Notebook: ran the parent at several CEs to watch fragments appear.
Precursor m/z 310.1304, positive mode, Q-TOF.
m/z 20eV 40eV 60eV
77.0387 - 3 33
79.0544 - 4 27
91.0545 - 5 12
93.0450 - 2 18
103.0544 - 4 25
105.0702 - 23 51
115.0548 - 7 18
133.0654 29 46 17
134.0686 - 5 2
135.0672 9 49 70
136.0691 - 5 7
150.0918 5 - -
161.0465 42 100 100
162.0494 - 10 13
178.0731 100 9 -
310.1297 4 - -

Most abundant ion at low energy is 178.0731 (C7H8N5O+); at high energy it is 161.0465 (C7H5N4O+).
{"adduct": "[M+H]+", "formula": "C16H15N5O2", "smiles": "O=C(Nc1nc2ccccn2n1)NC1c2ccccc2CC1O"}
